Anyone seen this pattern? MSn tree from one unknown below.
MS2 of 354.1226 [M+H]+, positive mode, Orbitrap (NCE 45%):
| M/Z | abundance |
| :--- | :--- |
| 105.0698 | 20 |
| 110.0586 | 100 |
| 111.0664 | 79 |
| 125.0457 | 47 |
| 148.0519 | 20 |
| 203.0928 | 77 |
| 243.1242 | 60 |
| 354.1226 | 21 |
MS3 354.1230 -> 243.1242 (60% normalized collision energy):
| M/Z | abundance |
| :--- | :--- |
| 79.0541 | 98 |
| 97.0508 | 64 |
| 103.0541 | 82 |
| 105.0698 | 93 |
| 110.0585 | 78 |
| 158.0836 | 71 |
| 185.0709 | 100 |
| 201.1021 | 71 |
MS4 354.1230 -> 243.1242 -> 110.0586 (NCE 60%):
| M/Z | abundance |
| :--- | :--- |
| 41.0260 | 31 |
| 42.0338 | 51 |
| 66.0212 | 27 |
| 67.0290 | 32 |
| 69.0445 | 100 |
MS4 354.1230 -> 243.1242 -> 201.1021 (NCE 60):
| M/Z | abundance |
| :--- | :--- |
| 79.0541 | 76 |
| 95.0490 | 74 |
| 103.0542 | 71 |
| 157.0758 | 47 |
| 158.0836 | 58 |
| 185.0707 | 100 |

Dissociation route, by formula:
C14H20N5O4S+ -(CH5NO3S)-> C13H15N4O+ -(C9H9O)-> C4H6N4+
C14H20N5O4S+ -(CH5NO3S)-> C13H15N4O+ -(CH2N2)-> C12H13N2O+
Predicted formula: C14H19N5O4S. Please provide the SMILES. COc1cc(C(C)C)c(Oc2cnc(N)nc2N)cc1S(N)(=O)=O. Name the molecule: Gefapixant.
